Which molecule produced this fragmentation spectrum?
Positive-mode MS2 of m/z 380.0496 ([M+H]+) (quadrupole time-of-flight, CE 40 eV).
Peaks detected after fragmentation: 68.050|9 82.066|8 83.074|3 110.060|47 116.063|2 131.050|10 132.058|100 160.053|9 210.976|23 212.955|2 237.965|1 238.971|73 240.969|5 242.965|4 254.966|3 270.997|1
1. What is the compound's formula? C17H18BrNO4
2. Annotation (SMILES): C=CCc1c(C(=O)OC)ccc(Br)c1OCc1c(C)noc1C
3. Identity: methyl 4-bromo-3-[(3,5-dimethyl-1,2-oxazol-4-yl)methoxy]-2-(prop-2-en-1-yl)benzoate
